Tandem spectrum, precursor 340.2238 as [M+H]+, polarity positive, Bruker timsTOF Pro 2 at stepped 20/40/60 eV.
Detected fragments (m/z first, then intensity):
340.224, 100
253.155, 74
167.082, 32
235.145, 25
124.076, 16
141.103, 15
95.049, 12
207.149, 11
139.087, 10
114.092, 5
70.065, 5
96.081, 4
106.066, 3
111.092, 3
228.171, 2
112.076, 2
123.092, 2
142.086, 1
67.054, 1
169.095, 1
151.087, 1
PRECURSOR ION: C17H30N3O4+
FRAGMENTS: 253.155 C13H21N2O3+, 235.145 C13H19N2O2+, 207.149 C12H19N2O+, 167.082 C8H11N2O2+, 141.103 C7H13N2O+, 139.087 C7H11N2O+, 124.076 C7H10NO+, 95.049 C6H7O+
FORMULA: C17H29N3O4
SMILES: O=C1C(NC(=O)C2(O)CCCC2)CCCN1CCN1CCOCC1
